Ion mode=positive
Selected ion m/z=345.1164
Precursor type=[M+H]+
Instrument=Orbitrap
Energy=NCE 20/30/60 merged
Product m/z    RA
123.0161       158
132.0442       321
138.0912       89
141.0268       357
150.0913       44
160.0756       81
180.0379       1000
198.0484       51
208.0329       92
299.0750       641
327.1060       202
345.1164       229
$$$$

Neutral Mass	344.1096
Formula	C14H15F3N4O3
Smiles	CCOc1ccccc1NC(=O)Cn1nc(C(F)(F)F)n(C)c1=O
